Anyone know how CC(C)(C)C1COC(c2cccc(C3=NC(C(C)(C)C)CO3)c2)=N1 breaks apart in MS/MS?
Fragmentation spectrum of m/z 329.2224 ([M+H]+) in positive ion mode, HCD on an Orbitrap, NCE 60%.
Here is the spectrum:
202.1223 100 C13H16NO+
230.1175 86 C14H16NO2+
91.0538 37 C7H7+
55.0539 26 C4H7+
145.0519 21 C9H7NO+
217.1460 18
148.0389 18
57.0696 16 C4H9+
329.2221 14 C20H29N2O2+
124.0389 14
203.1301 11 C13H17NO+
271.1443 10 C16H19N2O2+
83.0851 8 C6H11+
229.1337 6 C14H17N2O+
174.0553 5 C10H8NO2+
